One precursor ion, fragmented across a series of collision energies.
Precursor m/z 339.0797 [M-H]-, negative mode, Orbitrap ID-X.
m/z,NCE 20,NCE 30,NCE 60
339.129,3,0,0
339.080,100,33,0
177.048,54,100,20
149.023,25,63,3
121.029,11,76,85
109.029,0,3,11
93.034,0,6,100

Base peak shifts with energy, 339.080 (C18H15N2O3S-) first, then 93.034 (C6H5O-) at the top of the ramp.
Fragments: 177.048 C9H9N2S-, 149.023 C8H5O3-, 121.029 C7H5O2-, 109.029 C6H5O2-, 93.034 C6H5O-
Formula: C18H16N2O3S
Smiles: CCc1cccc2sc(NC(=O)C3COc4ccccc4O3)nc12
